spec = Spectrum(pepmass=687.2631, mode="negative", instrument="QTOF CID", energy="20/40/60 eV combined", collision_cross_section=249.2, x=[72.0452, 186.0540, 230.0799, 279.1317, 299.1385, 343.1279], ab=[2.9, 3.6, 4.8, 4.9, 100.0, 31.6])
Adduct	[2M-H]-
Formula	C16H19F3N2O3
Precursor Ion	C32H37F6N4O6-
Fragments	343.1279 C16H18F3N2O3-; 279.1317 C15H17F2N2O-; 186.0540 C9H7F3N-
Smiles	CC(C(=O)O)C(=O)N1CCN(Cc2ccc(C(F)(F)F)cc2)CC1
Name	2-methyl-3-oxo-3-(4-{[4-(trifluoromethyl)phenyl]methyl}piperazin-1-yl)propanoic acid
